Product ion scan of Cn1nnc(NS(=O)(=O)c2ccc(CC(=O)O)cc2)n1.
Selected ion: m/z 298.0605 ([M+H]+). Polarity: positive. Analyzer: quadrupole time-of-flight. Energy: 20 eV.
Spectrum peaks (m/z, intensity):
strong (>30%): 188.094 298.061 183.011
medium (5-30%): 252.056 117.058 162.009 135.045
weak (<5%): 163.051 133.076 106.066 160.087 199.007 141.001
CCS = 167.3
